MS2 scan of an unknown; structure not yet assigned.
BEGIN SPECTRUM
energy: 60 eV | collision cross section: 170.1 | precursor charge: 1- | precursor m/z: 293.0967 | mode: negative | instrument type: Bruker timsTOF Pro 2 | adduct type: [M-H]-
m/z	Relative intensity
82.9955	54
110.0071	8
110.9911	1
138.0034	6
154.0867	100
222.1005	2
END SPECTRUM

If [M-H]- is correct, the neutral compound is 293.0967 + 1.0073 = 294.1040 Da.
Accurate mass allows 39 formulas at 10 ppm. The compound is C14H18N2O3S (+0.6 ppm, 7 rings plus double bonds).
Sub-formulas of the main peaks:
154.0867 C8H12NO2-, loss of C6H5NOS
138.0034 C6H4NOS-, loss of C8H13NO2
110.0071 C5H4NS-, loss of C9H13NO3
82.9955 C4H3S-, loss of C10H14N2O3
Substructure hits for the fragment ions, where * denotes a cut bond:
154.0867 *N1CC2CCCC2C1C(=O)O
138.0034 *C(=O)CCc1cscn1
110.0071 *CCc1cscn1
It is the C14H18N2O3S compound drawn as O=C(O)C1C2CCCC2CN1C(=O)CCc1cscn1.
